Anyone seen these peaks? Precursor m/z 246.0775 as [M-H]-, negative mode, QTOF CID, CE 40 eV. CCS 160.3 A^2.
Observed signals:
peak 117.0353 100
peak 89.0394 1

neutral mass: 247.0845
formula: C13H13NO4
rdbe: 8
groups: carboxylic acid; amide; benzene ring; furan
smiles: O=C(O)CCCNC(=O)c1cc2ccccc2o1
